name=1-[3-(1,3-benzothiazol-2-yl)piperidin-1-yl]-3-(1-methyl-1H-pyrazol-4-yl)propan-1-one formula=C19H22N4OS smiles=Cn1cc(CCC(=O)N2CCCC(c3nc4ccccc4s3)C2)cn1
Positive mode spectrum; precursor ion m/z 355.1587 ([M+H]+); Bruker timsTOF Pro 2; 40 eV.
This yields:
BIG PEAKS, >30% at m/z 95.061, 190.069, 202.069, 219.096.
MID-SIZE PEAKS, 5-30% at m/z 162.038, 176.053, 187.046.
SMALL PEAKS, <5% at m/z 84.081, 136.022, 148.022, 150.037.
Collision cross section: 172.4
